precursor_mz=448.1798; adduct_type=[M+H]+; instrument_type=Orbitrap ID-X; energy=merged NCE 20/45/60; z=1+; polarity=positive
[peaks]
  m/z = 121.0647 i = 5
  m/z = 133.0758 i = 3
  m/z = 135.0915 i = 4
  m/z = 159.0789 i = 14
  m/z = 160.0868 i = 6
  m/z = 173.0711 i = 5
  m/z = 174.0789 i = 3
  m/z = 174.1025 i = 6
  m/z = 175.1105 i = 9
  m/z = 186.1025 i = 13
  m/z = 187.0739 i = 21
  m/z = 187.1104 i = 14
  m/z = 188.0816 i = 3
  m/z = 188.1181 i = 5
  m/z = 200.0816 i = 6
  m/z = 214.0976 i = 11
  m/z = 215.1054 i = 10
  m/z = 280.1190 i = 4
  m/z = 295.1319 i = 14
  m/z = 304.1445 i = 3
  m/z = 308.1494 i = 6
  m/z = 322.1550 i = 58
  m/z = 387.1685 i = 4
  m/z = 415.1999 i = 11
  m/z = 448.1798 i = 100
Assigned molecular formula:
C24H25N5O2S
Give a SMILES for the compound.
n1c(CSc2nccc(C)n2)n(CC)c2ccc(NC(=O)COc3cccc(C)c3)cc12
